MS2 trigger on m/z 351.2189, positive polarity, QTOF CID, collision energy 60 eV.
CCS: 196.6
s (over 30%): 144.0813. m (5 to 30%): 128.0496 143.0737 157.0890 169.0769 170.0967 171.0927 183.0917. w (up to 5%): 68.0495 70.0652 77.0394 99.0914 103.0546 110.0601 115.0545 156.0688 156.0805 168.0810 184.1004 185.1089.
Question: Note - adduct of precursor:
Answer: [M+H]+
Question: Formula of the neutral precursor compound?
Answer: C21H26N4O
Question: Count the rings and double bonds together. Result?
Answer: 11
Question: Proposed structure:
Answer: Cc1cc(CN2CCN(Cc3c(C)noc3C)CC2)c2ccccc2n1
